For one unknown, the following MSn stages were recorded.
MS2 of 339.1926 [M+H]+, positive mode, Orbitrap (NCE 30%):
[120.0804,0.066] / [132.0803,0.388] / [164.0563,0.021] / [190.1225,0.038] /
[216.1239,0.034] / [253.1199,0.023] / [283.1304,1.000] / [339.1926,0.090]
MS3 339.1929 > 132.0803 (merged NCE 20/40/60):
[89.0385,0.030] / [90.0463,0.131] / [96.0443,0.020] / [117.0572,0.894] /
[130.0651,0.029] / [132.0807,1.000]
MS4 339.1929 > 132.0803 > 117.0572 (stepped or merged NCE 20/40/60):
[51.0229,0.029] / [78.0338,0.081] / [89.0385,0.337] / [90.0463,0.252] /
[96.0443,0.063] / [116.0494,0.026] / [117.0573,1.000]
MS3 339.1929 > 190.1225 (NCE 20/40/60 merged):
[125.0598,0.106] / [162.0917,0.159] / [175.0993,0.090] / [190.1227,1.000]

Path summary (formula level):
C18H23N6O+ -(C9H13N5O)-> C9H10N+ -(CH3)-> C8H7N+
{"formula": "C18H22N6O", "smiles": "CC(C)(C)n1ncc2c(=O)[nH]c(N3CCC(c4ccccn4)C3)nc21"}
